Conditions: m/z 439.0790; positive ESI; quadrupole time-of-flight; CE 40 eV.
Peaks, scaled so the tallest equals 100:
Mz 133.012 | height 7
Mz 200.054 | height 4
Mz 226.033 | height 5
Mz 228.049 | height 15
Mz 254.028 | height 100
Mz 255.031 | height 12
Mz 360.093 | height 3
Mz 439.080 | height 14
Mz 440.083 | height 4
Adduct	[M+H]+
Formula	C22H18N2O4S2
Smiles	Cc1ccc(S(C)(=O)=O)cc1NC(=O)c1sc(-c2ccco2)nc1-c1ccccc1
